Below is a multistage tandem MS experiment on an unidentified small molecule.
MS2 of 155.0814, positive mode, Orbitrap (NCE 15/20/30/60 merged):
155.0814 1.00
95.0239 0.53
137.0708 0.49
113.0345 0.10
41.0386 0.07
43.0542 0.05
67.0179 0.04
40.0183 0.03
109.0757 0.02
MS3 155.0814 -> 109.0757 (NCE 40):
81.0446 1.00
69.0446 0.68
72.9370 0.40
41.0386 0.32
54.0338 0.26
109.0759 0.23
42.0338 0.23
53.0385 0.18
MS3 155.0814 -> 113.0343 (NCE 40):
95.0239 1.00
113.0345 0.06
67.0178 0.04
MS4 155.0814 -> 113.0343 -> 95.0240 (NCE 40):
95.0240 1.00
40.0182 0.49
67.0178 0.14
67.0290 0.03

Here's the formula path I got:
C7H11N2O2+ -(CH2O2)-> C6H9N2+
C7H11N2O2+ -(C3H6)-> C4H5N2O2+ -(H2O)-> C4H3N2O+
adduct: [M+H]+
formula: C7H10N2O2
smiles: CC(C)n1ccc(C(=O)O)n1
